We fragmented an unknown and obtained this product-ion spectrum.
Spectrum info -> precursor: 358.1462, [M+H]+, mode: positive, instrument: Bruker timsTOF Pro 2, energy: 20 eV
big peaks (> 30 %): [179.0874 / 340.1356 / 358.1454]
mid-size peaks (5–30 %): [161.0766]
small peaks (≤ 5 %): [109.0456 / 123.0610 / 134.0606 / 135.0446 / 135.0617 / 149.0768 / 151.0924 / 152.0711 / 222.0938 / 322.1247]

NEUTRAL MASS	357.1376
PRECURSOR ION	C20H21FNO4+
FRAGMENTS	340.1356 C20H19FNO3+; 179.0874 C11H12FO+; 161.0766 C11H10F+
NEUTRAL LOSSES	H2O (water) to 340.1356
DIAGNOSTIC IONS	109.0456 = fluorobenzyl
FORMULA	C20H20FNO4
RDBE	11
GROUPS	carboxylic acid, amide, benzene ring, aryl fluoride
SMILES	C(=O)(NCc1cccc(C(=O)O)c1)C1(c2cccc(F)c2)CCOCC1
NAME	3-({[4-(3-fluorophenyl)oxan-4-yl]formamido}methyl)benzoic acid
